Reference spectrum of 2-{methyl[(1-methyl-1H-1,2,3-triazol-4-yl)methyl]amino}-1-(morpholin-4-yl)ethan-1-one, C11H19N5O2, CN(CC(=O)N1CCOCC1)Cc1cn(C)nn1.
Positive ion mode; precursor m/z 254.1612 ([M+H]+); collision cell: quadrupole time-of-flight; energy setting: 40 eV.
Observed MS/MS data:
mz,intensity,formula
68.0501,10,C4H6N+
70.0666,19,C4H8N+
80.0503,8,C5H6N+
82.0663,28,C5H8N+
88.0769,45,C4H10NO+
95.0615,6,C5H7N2+
96.0689,21,C5H8N2+
97.0766,9,C5H9N2+
98.0605,5,C5H8NO+
98.0823,7,
100.0767,74,C5H10NO+
110.0844,30,C6H10N2+
111.0924,100,C6H11N2+
114.0920,5,C6H12NO+
139.0987,37,C6H11N4+
171.1144,6,C8H15N2O2+
CCS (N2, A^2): 157.6
